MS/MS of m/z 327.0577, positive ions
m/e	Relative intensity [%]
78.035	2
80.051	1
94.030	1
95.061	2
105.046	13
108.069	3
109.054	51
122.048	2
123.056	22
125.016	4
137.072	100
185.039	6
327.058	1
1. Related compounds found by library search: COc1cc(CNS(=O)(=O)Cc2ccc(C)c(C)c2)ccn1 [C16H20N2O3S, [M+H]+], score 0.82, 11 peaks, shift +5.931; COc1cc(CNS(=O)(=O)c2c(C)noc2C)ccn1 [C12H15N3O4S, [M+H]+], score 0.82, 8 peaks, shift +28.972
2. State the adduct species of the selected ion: [M+H]+
3. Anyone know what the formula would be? C14H15ClN2O3S
4. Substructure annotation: methoxy, sulfonamide, benzene ring, pyridine, aryl chloride
5. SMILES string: COc1cc(CNS(=O)(=O)Cc2ccccc2Cl)ccn1
6. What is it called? 1-(2-chlorophenyl)-N-[(2-methoxypyridin-4-yl)methyl]methanesulfonamide
7. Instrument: Bruker timsTOF Pro 2
8. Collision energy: 40 eV
